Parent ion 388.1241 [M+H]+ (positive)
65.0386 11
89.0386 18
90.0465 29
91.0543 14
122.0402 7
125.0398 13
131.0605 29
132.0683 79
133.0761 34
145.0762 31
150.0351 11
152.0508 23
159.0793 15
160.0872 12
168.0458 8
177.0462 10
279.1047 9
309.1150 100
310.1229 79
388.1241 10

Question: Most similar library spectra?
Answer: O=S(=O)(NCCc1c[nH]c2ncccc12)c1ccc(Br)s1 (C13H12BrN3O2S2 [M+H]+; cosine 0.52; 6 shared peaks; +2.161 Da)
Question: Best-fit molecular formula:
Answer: C18H18FN5O2S
Question: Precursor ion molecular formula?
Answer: C18H19FN5O2S+
Question: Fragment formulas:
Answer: 310.1229 C17H15FN4O+; 309.1150 C17H14FN4O+; 279.1047 C16H12FN4+; 160.0872 C9H10N3+; 159.0793 C9H9N3+; 125.0398 C7H6FO+; 91.0543 C7H7+; 89.0386 C7H5+
Question: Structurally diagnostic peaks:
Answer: 91.0543 = benzyl/tropylium
Question: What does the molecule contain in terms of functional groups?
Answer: methoxy; aniline nitrogen; benzene ring; aryl fluoride
Question: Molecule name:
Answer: Atuveciclib
Question: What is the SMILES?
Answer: COc1cc(F)ccc1-c1ncnc(Nc2cccc(CS(C)(=N)=O)c2)n1
Question: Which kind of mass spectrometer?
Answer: Orbitrap ID-X, MSn scans merged into one pseudo-MS2
Question: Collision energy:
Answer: merged NCE 20/30/40/60
